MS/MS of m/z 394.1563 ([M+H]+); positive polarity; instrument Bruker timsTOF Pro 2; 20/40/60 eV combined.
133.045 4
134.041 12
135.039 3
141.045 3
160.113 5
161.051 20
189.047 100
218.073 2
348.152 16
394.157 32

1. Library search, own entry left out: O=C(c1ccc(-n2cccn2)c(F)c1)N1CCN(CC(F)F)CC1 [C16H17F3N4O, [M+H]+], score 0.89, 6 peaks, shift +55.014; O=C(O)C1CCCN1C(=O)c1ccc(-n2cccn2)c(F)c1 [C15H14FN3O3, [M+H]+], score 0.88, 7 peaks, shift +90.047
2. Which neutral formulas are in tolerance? C22H20FN3O3 (+0.4 ppm), C20H20ClN7 (+5.5 ppm), C14H25ClFN7OS (-6.0 ppm); 121 CHNOPSFCl formulas within 10 ppm
3. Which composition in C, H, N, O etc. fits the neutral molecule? C22H20FN3O3
4. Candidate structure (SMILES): c1cccc(C2(C(=O)O)CCN(C(=O)c3ccc(-n4cccn4)c(F)c3)CC2)c1
